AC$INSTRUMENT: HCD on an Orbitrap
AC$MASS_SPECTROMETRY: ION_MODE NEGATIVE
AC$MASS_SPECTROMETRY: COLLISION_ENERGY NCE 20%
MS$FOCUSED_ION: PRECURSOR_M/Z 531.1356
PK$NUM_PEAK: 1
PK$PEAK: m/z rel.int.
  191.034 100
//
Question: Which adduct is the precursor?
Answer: [M+HCOO]-
Question: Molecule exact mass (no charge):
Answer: 486.1373
Question: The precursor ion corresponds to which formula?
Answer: C22H27O15-
Question: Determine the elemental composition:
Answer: C21H26O13
Question: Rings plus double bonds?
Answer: 9
Question: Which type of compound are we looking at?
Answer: Phenylpropanoids and polyketides > Coumarins and derivatives
Question: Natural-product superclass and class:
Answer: Shikimates and Phenylpropanoids / Coumarins / Simple coumarins
Question: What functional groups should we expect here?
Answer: alcohol; methoxy; glycoside; benzene ring
Question: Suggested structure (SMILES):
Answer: COc1cc2ccc(=O)oc2cc1OC1OC(COC2OCC(O)C(O)C2O)C(O)C(O)C1O
Question: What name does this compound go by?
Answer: Fabiatrin
Question: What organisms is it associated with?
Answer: Atractylodes lancea
